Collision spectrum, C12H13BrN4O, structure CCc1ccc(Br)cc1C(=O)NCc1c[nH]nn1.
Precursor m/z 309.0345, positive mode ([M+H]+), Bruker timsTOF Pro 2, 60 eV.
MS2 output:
# low [up to 5%]
73.0084	77.0399 [C6H5+]
# mid [5 to 30%]
90.0464	168.9654 [C7H6Br+]	192.9655 [C9H6Br+]	210.9758 [C9H8BrO+]
# high [over 30%]
78.0470	103.0552 [C8H7+]	104.0633 [C8H8+]	131.0499 [C9H7O+]	132.0568
CCS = 169.1
